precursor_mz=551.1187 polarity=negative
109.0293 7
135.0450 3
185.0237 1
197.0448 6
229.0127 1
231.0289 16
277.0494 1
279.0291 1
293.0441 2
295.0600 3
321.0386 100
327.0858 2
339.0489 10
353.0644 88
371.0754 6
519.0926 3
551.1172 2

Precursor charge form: [M-H]-. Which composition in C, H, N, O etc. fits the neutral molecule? C28H24O12. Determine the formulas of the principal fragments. 353.0644 C19H13O7-, 321.0386 C18H9O6-, 231.0289 C12H7O5-. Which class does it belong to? 2-arylbenzofuran flavonoids. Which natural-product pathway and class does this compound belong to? Shikimates and Phenylpropanoids / Lignans / Neolignans. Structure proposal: c1(C2Oc3c(O)ccc(C=CC(=O)OC(Cc4ccc(O)c(O)c4)C(=O)O)c3C2C(=O)OC)ccc(O)c(O)c1. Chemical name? Monomethyl lithospermate. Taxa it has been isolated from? Salvia miltiorrhiza, Lithospermum erythrorhizon. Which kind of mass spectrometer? Orbitrap ID-X. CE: NCE 20.
